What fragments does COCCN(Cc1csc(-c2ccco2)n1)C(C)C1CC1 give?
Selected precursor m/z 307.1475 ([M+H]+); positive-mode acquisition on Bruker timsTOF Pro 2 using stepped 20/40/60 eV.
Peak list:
164.0173 100
239.0858 57
307.1480 34
70.9953 17
166.0158 6
CCS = 167.4
